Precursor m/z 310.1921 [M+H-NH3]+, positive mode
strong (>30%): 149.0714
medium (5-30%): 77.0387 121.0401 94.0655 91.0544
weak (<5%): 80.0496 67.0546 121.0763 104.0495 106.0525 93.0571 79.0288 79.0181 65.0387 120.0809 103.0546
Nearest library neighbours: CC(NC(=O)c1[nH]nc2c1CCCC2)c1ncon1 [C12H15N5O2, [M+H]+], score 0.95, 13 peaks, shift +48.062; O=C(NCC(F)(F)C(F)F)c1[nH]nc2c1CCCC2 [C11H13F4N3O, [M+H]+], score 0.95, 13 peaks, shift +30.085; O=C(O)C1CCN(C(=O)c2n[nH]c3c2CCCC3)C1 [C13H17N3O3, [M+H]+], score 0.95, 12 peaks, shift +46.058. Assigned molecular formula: C19H26N4O. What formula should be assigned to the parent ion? C19H24N3O+. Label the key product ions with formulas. 149.0714 C8H9N2O+, 121.0401 C6H5N2O+, 91.0544 C7H7+, 77.0387 C6H5+. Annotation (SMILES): c12[nH]nc(C(=O)NCC(N)c3ccc(C(C)C)cc3)c1CCCC2. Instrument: Bruker timsTOF Pro 2. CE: 60 eV. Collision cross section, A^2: 183.2.
